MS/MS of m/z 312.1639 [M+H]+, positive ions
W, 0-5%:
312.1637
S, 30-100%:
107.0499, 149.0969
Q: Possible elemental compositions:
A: C16H25NO3S (+3.6 ppm), C14H27F2NS2 (+4.3 ppm), C15H28Cl2FN (-5.3 ppm), C13H23F2NO5 (+7.1 ppm); 22 CHNOPSFCl formulas within 10 ppm
Q: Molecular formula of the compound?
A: C16H25NO3S
Q: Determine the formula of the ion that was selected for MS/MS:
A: C16H26NO3S+
Q: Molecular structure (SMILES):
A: CCN(Cc1ccccc1OC(C)C)C1CCS(=O)(=O)C1
Q: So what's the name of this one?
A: 3-[ethyl({[2-(propan-2-yloxy)phenyl]methyl})amino]-1lambda6-thiolane-1,1-dione
Q: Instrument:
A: Bruker timsTOF Pro 2
Q: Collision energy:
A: 20 eV
